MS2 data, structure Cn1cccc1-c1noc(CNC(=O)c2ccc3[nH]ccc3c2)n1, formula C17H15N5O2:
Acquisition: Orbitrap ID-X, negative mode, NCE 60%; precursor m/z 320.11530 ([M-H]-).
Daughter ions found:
(41.99800 90%) "CNO-" / (105.03244 30%) "C5H3N3-" / (105.04517 24%) / (116.04984 69%) "C8H6N-" / (120.05606 86%) "C6H6N3-" / (141.04511 100%) "C9H5N2-" / (155.06065 91%) "C10H7N2-" / (171.05550 81%) "C10H7N2O-"
